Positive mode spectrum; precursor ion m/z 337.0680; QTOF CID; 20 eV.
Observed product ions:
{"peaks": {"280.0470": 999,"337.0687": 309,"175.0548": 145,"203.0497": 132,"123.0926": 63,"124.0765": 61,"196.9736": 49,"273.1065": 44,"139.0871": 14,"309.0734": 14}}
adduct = [M+H]+
formula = C15H16N2O3S2
groups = lactam; sulfonamide; benzene ring; pyrrolidine; thiophene
smiles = O=C1NCCC12CCCN2S(=O)(=O)c1csc2ccccc12
